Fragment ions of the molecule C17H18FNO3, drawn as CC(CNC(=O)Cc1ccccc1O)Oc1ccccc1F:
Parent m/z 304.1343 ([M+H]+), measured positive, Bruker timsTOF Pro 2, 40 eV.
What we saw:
(77.0388,97)
(79.0548,89)
(107.0499,1000)
(135.0450,37)
Ion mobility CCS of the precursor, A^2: 169.5
